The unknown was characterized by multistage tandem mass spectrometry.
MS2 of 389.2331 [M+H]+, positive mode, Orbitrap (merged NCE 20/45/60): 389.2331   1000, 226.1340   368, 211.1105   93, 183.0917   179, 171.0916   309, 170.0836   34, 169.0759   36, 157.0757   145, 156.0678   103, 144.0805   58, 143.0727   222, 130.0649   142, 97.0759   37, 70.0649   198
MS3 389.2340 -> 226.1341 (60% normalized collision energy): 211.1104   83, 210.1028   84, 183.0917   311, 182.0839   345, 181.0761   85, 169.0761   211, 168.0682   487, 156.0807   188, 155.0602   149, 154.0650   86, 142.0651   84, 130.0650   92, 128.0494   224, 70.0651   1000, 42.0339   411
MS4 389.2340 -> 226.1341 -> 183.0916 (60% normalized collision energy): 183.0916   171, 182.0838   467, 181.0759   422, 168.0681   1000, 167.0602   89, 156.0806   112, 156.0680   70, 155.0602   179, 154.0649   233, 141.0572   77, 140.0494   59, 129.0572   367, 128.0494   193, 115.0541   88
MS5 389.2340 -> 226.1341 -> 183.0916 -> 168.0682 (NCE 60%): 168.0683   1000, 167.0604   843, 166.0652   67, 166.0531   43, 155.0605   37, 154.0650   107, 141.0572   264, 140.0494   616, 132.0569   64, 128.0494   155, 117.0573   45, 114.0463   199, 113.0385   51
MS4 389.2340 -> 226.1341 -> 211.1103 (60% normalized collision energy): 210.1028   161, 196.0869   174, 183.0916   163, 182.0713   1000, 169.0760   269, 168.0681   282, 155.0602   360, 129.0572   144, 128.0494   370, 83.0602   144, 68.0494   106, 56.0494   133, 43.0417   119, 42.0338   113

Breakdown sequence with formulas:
C24H29N4O+ -(C10H13NO)-> C14H16N3+ -(C2H5N)-> C12H11N2+ -(CH3)-> C11H8N2+
C24H29N4O+ -(C10H13NO)-> C14H16N3+ -(CH3)-> C13H13N3+
1. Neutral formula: C24H28N4O
2. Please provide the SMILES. Cc1cc(C)c(NC(=O)CN2CCN(c3ccnc4ccccc34)CC2)c(C)c1
